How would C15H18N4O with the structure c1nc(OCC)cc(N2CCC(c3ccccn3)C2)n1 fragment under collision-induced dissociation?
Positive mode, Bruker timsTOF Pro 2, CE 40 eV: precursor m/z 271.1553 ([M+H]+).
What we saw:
mid (5–30 %): 118.065 [C8H8N+]	124.051 [C5H6N3O+]	173.108	243.125 [C13H15N4O+]
high (> 30 %): 117.058 [C8H7N+]	120.081 [C8H10N+]	132.081 [C9H10N+]	147.092 [C9H11N2+]
Collision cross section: 165.0
